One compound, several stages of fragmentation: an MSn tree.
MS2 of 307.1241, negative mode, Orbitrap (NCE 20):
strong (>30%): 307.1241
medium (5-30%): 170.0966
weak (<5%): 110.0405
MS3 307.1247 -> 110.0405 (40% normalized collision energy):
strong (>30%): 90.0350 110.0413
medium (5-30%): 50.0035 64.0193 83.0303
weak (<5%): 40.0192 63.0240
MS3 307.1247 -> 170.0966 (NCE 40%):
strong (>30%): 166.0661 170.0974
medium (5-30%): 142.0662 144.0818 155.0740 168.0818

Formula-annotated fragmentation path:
C19H16FN2O- -(C13H11NO)-> C6H5FN-
C19H16FN2O- -(C7H4FNO)-> C12H12N-
What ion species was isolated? [M-H]-. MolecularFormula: C19H17FN2O. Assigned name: 2-ethyl-N-(4-fluorophenyl)-3-methylquinoline-4-carboxamide. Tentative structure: C(C)c1nc2ccccc2c(C(=O)Nc2ccc(F)cc2)c1C.
